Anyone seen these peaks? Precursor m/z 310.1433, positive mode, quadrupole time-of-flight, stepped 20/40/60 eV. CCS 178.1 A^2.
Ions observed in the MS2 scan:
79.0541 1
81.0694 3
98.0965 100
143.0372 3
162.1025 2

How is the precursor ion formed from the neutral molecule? [M+H]+
Provide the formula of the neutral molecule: C14H20ClN5O
What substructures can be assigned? secondary amine; pyrazole; aryl chloride
Resolved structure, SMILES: C1CCCNC(c2noc(Cn3nc(C)c(Cl)c3C)n2)C1
Compound: 2-{5-[(4-chloro-3,5-dimethyl-1H-pyrazol-1-yl)methyl]-1,2,4-oxadiazol-3-yl}azepane
